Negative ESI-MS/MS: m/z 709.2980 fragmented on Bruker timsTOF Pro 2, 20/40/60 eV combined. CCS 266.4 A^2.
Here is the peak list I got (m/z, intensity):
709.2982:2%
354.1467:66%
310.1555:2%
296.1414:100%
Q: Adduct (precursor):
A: [2M-H]-
Q: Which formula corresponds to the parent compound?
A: C19H21N3O4
Q: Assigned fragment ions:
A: 354.1467 C19H20N3O4-, 296.1414 C17H18N3O2-
Q: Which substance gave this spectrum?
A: 2-(4-{[1-(pyridin-2-yl)piperidin-4-yl]carbamoyl}phenoxy)acetic acid
Q: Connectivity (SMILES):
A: O=C(O)COc1ccc(C(=O)NC2CCN(c3ccccn3)CC2)cc1
